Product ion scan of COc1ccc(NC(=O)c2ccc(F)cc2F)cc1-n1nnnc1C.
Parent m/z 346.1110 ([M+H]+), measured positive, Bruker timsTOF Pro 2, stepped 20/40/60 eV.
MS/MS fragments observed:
strong (>30%): 141.0157
medium (5-30%): 113.0205 179.0825 287.0873 300.0950 318.1058 346.1117
weak (<5%): 131.0613 146.0485 147.0557 148.0628 161.0712 162.0685 164.0590 176.0827 285.0705
Collision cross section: 183.9
